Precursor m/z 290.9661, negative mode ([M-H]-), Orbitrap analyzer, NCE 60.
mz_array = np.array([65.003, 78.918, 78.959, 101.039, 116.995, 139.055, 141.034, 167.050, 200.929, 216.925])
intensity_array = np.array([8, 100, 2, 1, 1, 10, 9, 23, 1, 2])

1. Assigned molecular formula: C13H9BrO3
2. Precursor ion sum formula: C13H8BrO3-
3. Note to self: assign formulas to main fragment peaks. 167.050 C12H7O-, 139.055 C11H7-, 78.918 Br-
4. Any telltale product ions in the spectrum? 78.918 = bromide
5. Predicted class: Biphenyls and derivatives
6. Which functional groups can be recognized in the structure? carboxylic acid; phenol; benzene ring; aryl bromide
7. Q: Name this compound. 3-Bromo-5-phenylsalicylic acid
8. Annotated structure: OC(=O)c1cc(-c2ccccc2)cc(Br)c1O
